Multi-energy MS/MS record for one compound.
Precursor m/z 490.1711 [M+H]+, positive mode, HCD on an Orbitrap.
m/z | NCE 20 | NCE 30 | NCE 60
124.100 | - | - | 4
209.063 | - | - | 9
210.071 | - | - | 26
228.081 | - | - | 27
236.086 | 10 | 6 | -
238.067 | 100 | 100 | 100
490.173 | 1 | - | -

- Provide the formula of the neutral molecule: C26H24FN5O2S
- Annotation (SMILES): O=C(c1ccc2c(ccn2-c2ccc(F)cc2)c1)N1CC(N2CCN(C(=O)c3nccs3)CC2)C1
